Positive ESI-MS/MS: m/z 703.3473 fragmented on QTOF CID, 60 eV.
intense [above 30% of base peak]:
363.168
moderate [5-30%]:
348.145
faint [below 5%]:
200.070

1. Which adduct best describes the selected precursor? [2M+Na]+
2. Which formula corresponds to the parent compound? C20H24N2O3
3. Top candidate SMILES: COc1ccc(C)cc1NC(=O)CCC(=O)NC(C)c1ccccc1
4. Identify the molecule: N-(2-methoxy-5-methylphenyl)-N'-(1-phenylethyl)butanediamide
